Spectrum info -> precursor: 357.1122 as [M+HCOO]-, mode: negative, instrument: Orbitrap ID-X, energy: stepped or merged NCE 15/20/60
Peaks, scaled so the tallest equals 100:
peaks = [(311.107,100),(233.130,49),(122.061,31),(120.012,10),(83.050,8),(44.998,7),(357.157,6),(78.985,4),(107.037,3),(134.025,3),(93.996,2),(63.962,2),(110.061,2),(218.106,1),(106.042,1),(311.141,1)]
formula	C14H20N2O4S
name	N-(2-methoxyphenyl)-1-(methylsulfonyl)piperidine-3-carboxamide
smiles	COc1ccccc1NC(=O)C1CCCN(S(C)(=O)=O)C1
